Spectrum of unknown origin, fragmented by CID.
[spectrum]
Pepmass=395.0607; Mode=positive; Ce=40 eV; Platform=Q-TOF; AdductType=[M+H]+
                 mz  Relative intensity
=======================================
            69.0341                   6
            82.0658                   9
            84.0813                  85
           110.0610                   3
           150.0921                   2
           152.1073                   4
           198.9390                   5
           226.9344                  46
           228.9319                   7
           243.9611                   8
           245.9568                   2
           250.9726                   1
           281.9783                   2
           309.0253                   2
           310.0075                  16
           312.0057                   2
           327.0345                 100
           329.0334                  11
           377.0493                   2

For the [M+H]+ case the neutral comes to 395.0607 - 1.0073 = 394.0534 Da.
Allowing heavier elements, C17H19BrN2O4 fits at +1.5 ppm (RDBE 9).
Can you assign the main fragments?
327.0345 C13H16BrN2O3+, loss of C4H4O
310.0075 C13H13BrNO3+, loss of C4H7NO
243.9611 C8H7BrNO3+, loss of C9H13NO
226.9344 C8H4BrO3+, loss of C9H16N2O
84.0813 C5H10N+, loss of C12H10BrNO4; tetrahydropyridinium (piperidine type)
82.0658 C5H8N+, loss of C12H12BrNO4
69.0341 C4H5O+, loss of C13H15BrN2O3
The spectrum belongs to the C17H19BrN2O4 compound O=C(O)c1cc(Br)cc(C(=O)NC2CCN(C(=O)C3CC3)CC2)c1.
